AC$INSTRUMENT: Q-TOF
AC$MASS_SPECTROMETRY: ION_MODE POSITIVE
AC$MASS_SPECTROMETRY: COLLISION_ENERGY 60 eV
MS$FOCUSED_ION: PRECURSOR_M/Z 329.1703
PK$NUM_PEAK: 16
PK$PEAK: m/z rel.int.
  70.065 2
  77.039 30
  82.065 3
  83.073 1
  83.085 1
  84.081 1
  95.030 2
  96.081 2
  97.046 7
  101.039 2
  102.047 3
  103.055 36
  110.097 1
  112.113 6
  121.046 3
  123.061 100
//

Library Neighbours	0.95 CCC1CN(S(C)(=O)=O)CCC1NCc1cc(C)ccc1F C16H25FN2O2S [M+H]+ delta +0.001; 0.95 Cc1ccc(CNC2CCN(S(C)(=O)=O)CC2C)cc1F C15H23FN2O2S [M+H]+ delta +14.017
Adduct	[M+H]+
Formula	C16H25FN2O2S
Precursor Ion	C16H26FN2O2S+
Diagnostic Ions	77.039 = phenyl
Name	3-ethyl-N-[(3-fluoro-4-methylphenyl)methyl]-1-methanesulfonylpiperidin-4-amine
Smiles	CCC1CN(S(C)(=O)=O)CCC1NCc1ccc(C)c(F)c1
